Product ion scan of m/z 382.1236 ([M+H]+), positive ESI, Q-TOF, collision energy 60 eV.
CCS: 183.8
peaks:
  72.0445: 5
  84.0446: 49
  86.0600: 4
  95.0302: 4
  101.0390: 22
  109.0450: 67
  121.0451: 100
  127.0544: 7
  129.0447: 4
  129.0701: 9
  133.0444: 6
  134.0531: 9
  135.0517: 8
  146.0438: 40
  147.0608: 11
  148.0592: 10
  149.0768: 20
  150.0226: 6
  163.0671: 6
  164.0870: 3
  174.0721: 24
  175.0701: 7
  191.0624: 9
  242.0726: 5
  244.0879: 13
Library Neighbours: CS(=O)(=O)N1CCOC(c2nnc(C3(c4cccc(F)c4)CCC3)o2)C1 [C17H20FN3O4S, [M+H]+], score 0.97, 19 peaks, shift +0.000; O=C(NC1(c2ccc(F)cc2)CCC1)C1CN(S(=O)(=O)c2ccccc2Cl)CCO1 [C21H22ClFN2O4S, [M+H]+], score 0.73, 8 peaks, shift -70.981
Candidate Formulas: C25H16FNO2 (-0.5 ppm), C19H24ClNO3S (-0.6 ppm), C17H20FN3O4S (+1.2 ppm), C22H20ClNO3 (+8.3 ppm), C13H16FN9O2S (+8.3 ppm); 126 CHNOPSFCl formulas within 10 ppm
Formula: C17H20FN3O4S
Fragments: 244.0879 C13H11FN3O+, 149.0768 C10H10F+, 147.0608 C10H8F+, 134.0531 C9H7F+, 121.0451 C8H6F+, 109.0450 C7H6F+, 101.0390 C8H5+, 84.0446 C4H6NO+
Groups: sulfonamide, benzene ring, morpholine, aryl fluoride
Smiles: CS(=O)(=O)N1CCOC(c2nnc(C3(c4ccc(F)cc4)CCC3)o2)C1
Name: 2-{5-[1-(4-fluorophenyl)cyclobutyl]-1,3,4-oxadiazol-2-yl}-4-methanesulfonylmorpholine
